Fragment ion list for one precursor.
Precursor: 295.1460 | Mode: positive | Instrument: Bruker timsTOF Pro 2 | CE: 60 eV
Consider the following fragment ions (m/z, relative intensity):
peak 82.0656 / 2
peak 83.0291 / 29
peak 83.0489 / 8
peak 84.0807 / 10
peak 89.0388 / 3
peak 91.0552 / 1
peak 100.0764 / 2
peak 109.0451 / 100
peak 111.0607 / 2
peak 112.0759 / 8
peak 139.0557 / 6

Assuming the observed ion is [M+H]+, M is 295.1460 - 1.0073 = 294.1387 Da.
Taking C15H19FN2O3 from the 26 candidates at 10 ppm (+2.6 ppm error, RDBE 7).
Interpretation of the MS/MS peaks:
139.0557 C8H8FO+, loss of C7H12N2O2
112.0759 C6H10NO+, loss of C9H10FNO2
109.0451 C7H6F+, loss of C8H14N2O3; fluorobenzyl
89.0388 C7H5+, loss of C8H15FN2O3
84.0807 C5H10N+, loss of C10H10FNO3
83.0489 C5H7O+, loss of C10H13FN2O2
83.0291 C5H4F+, loss of C10H16N2O3
Fragments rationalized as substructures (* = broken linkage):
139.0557 *Cc1cc(F)ccc1OC
109.0451 *Cc1cc(F)ccc1*
84.0807 *C1CN(*)CC1C
In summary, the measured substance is COc1ccc(F)cc1CC(=O)N1CC(C)C(C(N)=O)C1, of composition C15H19FN2O3.
Why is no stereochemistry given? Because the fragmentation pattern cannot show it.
